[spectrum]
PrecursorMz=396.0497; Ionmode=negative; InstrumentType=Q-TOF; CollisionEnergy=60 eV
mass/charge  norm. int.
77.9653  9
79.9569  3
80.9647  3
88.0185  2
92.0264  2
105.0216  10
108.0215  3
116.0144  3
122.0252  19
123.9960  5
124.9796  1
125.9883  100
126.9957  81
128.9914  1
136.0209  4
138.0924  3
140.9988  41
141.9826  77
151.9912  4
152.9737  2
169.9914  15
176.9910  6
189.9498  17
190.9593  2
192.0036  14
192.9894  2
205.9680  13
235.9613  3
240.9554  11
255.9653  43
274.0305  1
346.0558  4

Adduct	[M-H]-
Formula	C15H18ClF2NO5S
Name	3-{1-[3-chloro-4-(difluoromethoxy)benzenesulfonyl]piperidin-4-yl}propanoic acid
Smiles	c1cc(OC(F)F)c(Cl)cc1S(=O)(=O)N1CCC(CCC(=O)O)CC1
